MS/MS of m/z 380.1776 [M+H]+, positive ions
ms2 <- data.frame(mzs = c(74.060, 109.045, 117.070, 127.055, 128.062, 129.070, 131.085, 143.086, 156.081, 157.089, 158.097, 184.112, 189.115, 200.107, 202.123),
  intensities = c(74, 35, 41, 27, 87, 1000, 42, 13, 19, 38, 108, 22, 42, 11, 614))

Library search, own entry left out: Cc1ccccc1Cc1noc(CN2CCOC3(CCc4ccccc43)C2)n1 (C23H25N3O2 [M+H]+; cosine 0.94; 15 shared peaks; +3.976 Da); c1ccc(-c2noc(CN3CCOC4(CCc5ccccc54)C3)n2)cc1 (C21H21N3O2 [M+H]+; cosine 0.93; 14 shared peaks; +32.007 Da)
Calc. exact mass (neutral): 379.1696
Possible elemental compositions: C22H22FN3O2 (+1.9 ppm), C11H24F3N5O6 (+6.5 ppm), C17H20F3N7 (-7.7 ppm); 78 CHNOPSFCl formulas within 10 ppm
Formula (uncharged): C22H22FN3O2
Write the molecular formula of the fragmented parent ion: C22H23FN3O2+
Fragmentation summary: 189.115 C12H15NO+; 158.097 C11H12N+; 131.085 C10H11+; 129.070 C10H9+; 74.060 C3H8NO+
Detected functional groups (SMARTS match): tertiary amine; benzene ring; morpholine; aryl fluoride
Structure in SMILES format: Fc1cccc(Cc2noc(CN3CCOC4(CCc5ccccc54)C3)n2)c1
Which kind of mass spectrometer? Bruker timsTOF Pro 2
Energy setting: 40 eV
Collision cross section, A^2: 188.6
